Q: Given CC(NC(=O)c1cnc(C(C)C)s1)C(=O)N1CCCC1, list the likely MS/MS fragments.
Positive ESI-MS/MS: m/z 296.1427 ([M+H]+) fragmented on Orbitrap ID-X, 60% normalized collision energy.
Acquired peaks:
peak_list <- data.frame(mass = c(72.081, 113.029, 126.037, 128.016, 128.053, 154.032, 182.051, 197.074),
  abundance = c(0.31, 0.24, 0.23, 0.20, 0.58, 0.19, 0.16, 1.00),
  assignment = c("C4H10N+", "C5H7NS+", "C6H8NS+", NA, "C6H10NS+", "C7H8NOS+", "C8H10N2OS+", "C9H13N2OS+"))
